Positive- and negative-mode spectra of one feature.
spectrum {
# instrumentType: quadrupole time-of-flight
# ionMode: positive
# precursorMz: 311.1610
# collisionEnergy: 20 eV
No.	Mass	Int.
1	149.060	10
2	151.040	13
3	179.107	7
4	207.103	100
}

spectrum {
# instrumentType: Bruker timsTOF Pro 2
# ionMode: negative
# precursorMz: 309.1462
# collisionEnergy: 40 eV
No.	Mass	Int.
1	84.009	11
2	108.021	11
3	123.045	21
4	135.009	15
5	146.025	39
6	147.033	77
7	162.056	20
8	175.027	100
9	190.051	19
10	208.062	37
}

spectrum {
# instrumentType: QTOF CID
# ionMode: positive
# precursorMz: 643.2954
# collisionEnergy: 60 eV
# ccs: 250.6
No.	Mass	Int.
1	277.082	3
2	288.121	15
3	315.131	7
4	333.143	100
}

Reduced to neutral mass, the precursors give 310.1537 from 311.1610 as [M+H]+; 310.1535 from 309.1462 as [M-H]-; 310.1531 from 643.2954 as [2M+Na]+.
What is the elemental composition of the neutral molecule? C15H22N2O5. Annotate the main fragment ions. from the [2M+Na]+ precursor, 333.143 C15H22N2NaO5+, 315.131 C15H20N2NaO4+, 288.121 C14H19NNaO4+, 277.082 C13H13N2O5+. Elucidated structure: COc1ccc(C(=O)NCC(O)C(N)=O)c(OCC(C)C)c1.
